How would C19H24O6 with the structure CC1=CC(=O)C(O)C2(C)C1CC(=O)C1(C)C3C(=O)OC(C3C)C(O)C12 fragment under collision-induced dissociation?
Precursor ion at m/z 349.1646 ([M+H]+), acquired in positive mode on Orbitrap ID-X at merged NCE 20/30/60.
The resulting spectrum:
[
mz 105.0695 abund 214 C8H9+
mz 123.0438 abund 324 C7H7O2+
mz 239.1444 abund 295 C17H19O+
mz 285.1498 abund 367 C18H21O3+
mz 303.1600 abund 700 C18H23O4+
mz 313.1454 abund 340 C19H21O4+
mz 331.1544 abund 999 C19H23O5+
mz 349.1649 abund 618 C19H25O6+
]
